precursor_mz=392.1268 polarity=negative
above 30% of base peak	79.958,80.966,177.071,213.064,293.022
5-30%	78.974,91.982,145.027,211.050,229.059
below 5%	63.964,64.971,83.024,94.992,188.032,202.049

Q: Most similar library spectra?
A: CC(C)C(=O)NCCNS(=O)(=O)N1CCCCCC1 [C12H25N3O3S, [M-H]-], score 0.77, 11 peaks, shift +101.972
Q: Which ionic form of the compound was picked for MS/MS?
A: [M-H]-
Q: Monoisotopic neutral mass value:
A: 393.1334
Q: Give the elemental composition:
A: C16H22F3N3O3S
Q: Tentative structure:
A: CC1CCN(S(=O)(=O)NCCNC(=O)c2ccc(C(F)(F)F)cc2)CC1
Q: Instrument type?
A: Bruker timsTOF Pro 2
Q: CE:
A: 40 eV
Q: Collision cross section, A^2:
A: 190.2
